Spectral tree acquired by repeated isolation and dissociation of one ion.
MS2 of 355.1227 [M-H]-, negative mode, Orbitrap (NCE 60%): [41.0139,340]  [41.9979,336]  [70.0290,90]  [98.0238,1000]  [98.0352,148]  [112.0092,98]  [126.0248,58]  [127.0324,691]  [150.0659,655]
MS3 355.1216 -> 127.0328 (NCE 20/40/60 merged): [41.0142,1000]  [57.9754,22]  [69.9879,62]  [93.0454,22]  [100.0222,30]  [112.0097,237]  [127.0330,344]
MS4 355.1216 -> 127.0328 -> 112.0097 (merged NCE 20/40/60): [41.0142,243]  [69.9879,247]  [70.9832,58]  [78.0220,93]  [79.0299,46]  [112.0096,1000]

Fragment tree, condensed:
C18H19N4O2S- -(C13H12N2O2)-> C5H7N2S- -(CH3)-> C4H4N2S-
Q: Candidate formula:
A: C18H20N4O2S
Q: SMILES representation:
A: CC(=O)NC(Cc1c[nH]c2ccccc12)C(=O)Nc1nc(C)c(C)s1
